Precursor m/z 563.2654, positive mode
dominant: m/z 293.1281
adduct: [2M+Na]+
neutral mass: 270.1380
formula: C13H19FN2O3
instrument: Bruker timsTOF Pro 2
collision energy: 20 eV
ccs: 221.9
